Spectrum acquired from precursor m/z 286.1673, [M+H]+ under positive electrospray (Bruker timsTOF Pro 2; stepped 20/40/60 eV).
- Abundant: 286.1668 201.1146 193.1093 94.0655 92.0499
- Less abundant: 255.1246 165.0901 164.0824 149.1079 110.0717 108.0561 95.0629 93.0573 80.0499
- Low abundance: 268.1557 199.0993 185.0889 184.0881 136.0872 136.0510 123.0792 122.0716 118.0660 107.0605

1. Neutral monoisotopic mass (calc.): 285.1590
2. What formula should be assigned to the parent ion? C15H20N5O+
3. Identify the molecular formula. C15H19N5O
4. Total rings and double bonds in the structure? 9
5. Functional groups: lactam, tertiary amine, pyridine, pyrazole
6. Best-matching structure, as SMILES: CN(Cc1cccnc1)C1CCN(c2cnn(C)c2)C1=O
